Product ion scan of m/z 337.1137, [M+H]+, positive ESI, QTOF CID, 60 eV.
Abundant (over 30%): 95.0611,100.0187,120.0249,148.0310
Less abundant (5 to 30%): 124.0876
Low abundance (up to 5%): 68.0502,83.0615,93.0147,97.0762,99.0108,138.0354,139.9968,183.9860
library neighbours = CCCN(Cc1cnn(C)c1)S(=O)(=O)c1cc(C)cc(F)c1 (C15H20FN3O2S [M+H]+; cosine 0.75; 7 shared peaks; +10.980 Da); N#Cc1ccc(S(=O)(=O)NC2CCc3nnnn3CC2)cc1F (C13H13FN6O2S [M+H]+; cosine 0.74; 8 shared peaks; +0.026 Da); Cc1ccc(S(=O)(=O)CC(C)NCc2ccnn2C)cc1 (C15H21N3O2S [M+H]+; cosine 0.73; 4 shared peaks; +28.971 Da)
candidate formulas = C15H17FN4O2S (+2.4 ppm), C12H21N2O7P (-6.6 ppm), C19H19ClF2O (-8.4 ppm); 85 CHNOPSFCl formulas within 10 ppm
formula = C15H17FN4O2S
fragments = 120.0249 C7H3FN+; 100.0187 C7H2N+
smiles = CCCN(Cc1cnn(C)c1)S(=O)(=O)c1cccc(F)c1C#N
